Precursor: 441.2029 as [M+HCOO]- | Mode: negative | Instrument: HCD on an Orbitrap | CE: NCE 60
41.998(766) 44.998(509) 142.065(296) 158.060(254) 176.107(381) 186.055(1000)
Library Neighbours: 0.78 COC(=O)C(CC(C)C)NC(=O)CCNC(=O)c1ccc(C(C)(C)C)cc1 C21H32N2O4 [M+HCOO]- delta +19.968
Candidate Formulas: C23H28N2O4 (-0.5 ppm), C15H32N4O6S (+1.1 ppm), C23H34ClFS (-1.7 ppm), C16H30F6N2S (+3.3 ppm), C13H30Cl2N10 (+3.8 ppm); 37 CHNOPSFCl formulas within 5 ppm
Formula: C23H28N2O4
Fragments: 44.998 CHO2-; 41.998 CNO-
Diagnostic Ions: 41.998 = cyanate
Groups: ester; amide; methoxy; benzene ring
Smiles: COC(=O)CNC(=O)C(Cc1ccccc1)NC(=O)c1ccc(C(C)(C)C)cc1
Name: methyl N-((4-tert-butylphenyl)carbonyl)phenylalanylglycinate
